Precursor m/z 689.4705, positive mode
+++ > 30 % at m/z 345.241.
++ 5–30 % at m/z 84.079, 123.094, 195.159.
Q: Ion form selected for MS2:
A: [2M+H]+
Q: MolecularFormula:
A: C18H28N6O
Q: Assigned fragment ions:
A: 345.241 C18H29N6O+; 195.159 C10H19N4+; 123.094 C7H11N2+; 84.079 C5H10N+
Q: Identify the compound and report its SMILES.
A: Cc1nn(C)c(C)c1CC(=O)N1CCCCC1c1n[nH]c(C(C)C)n1
Q: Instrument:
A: Bruker timsTOF Pro 2
Q: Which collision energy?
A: 20/40/60 eV combined
Q: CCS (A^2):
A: 256.2
